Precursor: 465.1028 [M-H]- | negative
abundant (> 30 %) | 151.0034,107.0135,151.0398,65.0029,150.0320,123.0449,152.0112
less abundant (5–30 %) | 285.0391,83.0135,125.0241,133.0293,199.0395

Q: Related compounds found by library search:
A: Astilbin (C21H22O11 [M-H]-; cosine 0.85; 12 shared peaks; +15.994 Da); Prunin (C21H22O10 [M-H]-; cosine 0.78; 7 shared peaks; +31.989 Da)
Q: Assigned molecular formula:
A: C21H22O12
Q: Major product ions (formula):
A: 151.0398 C8H7O3-, 151.0034 C7H3O4-, 150.0320 C8H6O3-, 107.0135 C6H3O2-, 65.0029 C4HO-
Q: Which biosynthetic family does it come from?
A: Shikimates and Phenylpropanoids; Flavonoids
Q: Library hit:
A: Taxifolin-3-glucoside
Q: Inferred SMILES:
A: O=C1c2c(O)cc(O)cc2OC(c2ccc(O)c(O)c2)C1OC1OC(CO)C(O)C(O)C1O
Q: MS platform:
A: Orbitrap ID-X
Q: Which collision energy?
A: NCE 60
